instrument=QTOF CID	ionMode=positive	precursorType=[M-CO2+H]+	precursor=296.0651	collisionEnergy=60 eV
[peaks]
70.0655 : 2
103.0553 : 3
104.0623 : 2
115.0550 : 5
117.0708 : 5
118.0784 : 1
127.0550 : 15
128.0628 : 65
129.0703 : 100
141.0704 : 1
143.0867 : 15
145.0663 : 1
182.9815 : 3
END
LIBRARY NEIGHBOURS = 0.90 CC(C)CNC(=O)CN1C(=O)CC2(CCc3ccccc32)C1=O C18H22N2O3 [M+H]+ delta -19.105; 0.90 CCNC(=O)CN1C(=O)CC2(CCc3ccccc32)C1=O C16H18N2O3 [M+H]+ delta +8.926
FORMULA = C15H18BrNO3
FRAGMENTS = 143.0867 C11H11+, 129.0703 C10H9+, 128.0628 C10H8+
SMILES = Cc1cc(Br)ccc1C1CCCN1C(=O)C(C)C(=O)O
